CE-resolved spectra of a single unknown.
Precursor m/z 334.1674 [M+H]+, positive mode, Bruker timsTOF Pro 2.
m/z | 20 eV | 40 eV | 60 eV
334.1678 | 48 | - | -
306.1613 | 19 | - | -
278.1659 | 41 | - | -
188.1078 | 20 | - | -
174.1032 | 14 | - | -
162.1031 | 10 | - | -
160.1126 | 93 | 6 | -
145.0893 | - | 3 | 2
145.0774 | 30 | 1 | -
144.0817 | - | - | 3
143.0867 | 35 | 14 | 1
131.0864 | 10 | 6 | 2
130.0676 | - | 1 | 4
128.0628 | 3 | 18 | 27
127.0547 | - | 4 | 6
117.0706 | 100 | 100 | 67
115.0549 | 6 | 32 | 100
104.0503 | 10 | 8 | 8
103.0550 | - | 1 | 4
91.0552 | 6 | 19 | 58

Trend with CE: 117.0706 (C9H9+) dominant early, 115.0549 (C9H7+) dominant late.
1. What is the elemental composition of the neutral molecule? C19H19N5O
2. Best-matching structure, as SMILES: c1cccc(-c2nnn(C(C)C(=O)NCC3Cc4ccccc43)n2)c1
